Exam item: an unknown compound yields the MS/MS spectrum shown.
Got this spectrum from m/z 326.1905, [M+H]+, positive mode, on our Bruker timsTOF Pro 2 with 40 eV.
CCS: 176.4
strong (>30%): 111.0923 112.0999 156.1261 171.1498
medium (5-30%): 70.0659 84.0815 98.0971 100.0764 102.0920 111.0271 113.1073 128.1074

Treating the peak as [M+H]+ leaves a neutral of 326.1905 - 1.0073 = 325.1832 Da.
Of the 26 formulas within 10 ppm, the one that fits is C16H27N3O2S (+2.5 ppm, RDBE 5).
Going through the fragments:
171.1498 C9H19N2O+, loss of C7H9NOS
156.1261 C8H16N2O+, loss of C8H12NOS
112.0999 C6H12N2+, loss of C10H16NO2S
111.0923 C6H11N2+, loss of C10H17NO2S
111.0271 C6H7S+, loss of C10H21N3O2
102.0920 C5H12NO+, loss of C11H16N2OS
100.0764 C5H10NO+, loss of C11H18N2OS
98.0971 C6H12N+, loss of C10H16N2O2S
84.0815 C5H10N+, loss of C11H18N2O2S
Pretty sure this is CC1CN(CC(=O)NCCc2ccsc2)CCN1CC(C)O - formula checks out as C16H27N3O2S.
